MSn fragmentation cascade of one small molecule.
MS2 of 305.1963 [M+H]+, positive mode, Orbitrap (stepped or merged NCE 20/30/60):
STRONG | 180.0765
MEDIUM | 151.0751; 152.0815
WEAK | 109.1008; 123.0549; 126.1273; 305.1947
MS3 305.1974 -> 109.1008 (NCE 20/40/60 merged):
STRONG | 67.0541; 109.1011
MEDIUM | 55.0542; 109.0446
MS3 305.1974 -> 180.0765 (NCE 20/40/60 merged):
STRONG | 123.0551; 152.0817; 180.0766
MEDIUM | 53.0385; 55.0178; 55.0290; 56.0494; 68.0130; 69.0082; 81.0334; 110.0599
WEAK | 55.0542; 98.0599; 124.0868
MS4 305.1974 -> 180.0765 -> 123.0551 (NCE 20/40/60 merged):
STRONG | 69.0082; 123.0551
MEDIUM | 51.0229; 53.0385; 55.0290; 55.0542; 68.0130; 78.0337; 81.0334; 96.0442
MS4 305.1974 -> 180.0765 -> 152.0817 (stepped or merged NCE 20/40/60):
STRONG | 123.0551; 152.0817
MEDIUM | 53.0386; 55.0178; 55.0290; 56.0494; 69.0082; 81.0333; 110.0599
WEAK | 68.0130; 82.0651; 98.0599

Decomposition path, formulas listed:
C16H25N4O2+ -(C8H12N4O2)-> C8H13+
C16H25N4O2+ -(C8H15N)-> C8H10N3O2+ -(C2H3NO)-> C6H7N2O+
C16H25N4O2+ -(C8H15N)-> C8H10N3O2+ -(CO)-> C7H10N3O+
{"formula": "C16H24N4O2", "smiles": "C(=O)(Cn1c(N)nc(CC)cc1=O)NCCC1=CCCCC1"}
